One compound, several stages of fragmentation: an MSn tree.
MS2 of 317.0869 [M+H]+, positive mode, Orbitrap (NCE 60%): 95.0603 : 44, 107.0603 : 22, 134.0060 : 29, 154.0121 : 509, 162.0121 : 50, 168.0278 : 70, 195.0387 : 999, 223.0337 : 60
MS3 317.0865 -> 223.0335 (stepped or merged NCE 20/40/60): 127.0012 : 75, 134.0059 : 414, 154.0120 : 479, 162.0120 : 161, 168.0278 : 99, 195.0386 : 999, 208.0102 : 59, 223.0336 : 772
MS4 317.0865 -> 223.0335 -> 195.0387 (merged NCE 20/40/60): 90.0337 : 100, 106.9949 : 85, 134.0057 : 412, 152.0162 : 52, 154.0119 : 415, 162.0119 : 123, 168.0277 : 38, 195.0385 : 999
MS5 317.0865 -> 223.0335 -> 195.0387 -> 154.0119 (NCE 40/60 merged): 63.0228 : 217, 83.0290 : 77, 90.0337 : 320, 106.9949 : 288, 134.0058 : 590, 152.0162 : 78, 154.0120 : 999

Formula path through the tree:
C15H14FN4OS+ -(C5H6N2)-> C10H8FN2OS+ -(CO)-> C9H8FN2S+ -(C2H3N)-> C7H5FNS+
Formula: C15H13FN4OS
Smiles: CN(CC(=O)Nc1cccnc1)c1nc2c(F)cccc2s1
